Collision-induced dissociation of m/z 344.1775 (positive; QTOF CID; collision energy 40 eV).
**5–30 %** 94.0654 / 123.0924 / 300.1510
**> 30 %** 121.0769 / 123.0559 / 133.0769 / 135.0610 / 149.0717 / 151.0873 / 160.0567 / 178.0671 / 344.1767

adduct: [M+H]+
neutral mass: 343.1696
formula: C19H22FN3O2
precursor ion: C19H23FN3O2+
fragments: 300.1510 C17H19FN3O+; 178.0671 C10H9FNO+; 160.0567 C10H7FN+; 135.0610 C9H8F+; 123.0559 C6H7N2O+
smiles: CC1Cc2c(nn(C)c2C(=O)N2CCc3cccc(F)c3C2)C(C)O1
